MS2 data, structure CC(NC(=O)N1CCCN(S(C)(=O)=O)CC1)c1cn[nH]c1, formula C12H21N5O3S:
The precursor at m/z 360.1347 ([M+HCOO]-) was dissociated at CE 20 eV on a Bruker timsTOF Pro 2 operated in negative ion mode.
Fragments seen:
strong (>30%): 93.046 177.070 220.076 314.130
CCS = 177.8
